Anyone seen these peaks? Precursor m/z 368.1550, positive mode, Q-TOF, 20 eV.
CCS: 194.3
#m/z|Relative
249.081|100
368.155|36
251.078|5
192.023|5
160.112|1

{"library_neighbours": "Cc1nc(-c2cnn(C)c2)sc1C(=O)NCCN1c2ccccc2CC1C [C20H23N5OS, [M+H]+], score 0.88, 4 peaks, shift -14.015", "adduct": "[M+H]+", "candidate_formulas": "C19H21N5OS (+2.8 ppm), C15H26FNO6S (+3.4 ppm), C8H18F5N9O2 (-7.2 ppm); 73 CHNOPSFCl formulas within 10 ppm", "formula": "C19H21N5OS", "smiles": "CC(CNC(=O)c1csc(-c2cnn(C)c2)n1)N1CCc2ccccc21", "name": "N-[2-(2,3-dihydro-1H-indol-1-yl)propyl]-2-(1-methyl-1H-pyrazol-4-yl)-1,3-thiazole-4-carboxamide"}
